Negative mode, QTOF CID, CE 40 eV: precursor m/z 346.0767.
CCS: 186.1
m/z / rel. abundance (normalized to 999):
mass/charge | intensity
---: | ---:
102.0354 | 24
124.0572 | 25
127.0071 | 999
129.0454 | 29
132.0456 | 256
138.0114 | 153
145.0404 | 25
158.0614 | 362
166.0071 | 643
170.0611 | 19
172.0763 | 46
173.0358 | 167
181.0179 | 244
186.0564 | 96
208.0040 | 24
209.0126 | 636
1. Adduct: [M-H]-
2. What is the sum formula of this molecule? C17H15ClFN3O2
3. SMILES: Cc1ccc(N2CC(C(=O)Nc3ccc(Cl)cn3)CC2=O)c(F)c1
